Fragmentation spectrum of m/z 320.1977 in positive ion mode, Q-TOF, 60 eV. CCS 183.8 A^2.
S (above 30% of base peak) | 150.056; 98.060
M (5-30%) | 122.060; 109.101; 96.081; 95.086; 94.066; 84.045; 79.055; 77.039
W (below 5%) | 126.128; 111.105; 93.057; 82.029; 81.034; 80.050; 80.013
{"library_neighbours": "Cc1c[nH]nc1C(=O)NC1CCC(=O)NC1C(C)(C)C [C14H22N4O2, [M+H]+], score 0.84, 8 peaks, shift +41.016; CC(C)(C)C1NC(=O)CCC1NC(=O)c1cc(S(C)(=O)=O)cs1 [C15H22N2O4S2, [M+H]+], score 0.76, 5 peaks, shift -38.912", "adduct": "[M+H]+", "candidate_formulas": "C17H25N3O3 (+2.6 ppm), C12H26ClN7O (+5.3 ppm), C11H26N7O2P (+5.8 ppm), C14H29N3O3S (-8.0 ppm), C22H25NO (-10.0 ppm); 17 CHNOPSFCl formulas within 10 ppm", "formula": "C17H25N3O3", "groups": "amide, lactam", "smiles": "CC(C)(C)C1NC(=O)CCC1NC(=O)c1noc2c1CCCC2", "name": "N-[(2S,3R)-2-tert-butyl-6-oxopiperidin-3-yl]-4,5,6,7-tetrahydro-1,2-benzoxazole-3-carboxamide"}
